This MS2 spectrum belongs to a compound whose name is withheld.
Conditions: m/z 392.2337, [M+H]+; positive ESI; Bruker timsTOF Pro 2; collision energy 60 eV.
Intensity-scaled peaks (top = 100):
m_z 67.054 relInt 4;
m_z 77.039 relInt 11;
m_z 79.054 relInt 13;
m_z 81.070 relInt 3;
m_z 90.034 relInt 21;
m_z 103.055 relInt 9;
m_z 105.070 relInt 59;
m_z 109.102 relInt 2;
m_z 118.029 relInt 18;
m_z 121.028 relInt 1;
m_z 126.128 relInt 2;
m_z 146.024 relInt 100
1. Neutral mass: 391.2260
2. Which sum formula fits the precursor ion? C24H30N3O2+
3. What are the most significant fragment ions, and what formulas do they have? 146.024 C8H4NO2+; 118.029 C7H4NO+; 105.070 C8H9+; 103.055 C8H7+; 90.034 C6H4N+; 79.054 C6H7+; 77.039 C6H5+; 67.054 C5H7+
4. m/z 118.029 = C7H4NO+
5. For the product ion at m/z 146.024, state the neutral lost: C16H26N2
6. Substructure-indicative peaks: 77.039 = phenyl
7. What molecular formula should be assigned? C24H29N3O2
8. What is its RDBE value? 12
9. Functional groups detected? amide, urea, benzene ring, pyrrolidine
10. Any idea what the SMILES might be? O=C(NCCc1ccccc1)c1ccc(NC(=O)N2CCC(C3CCC3)C2)cc1
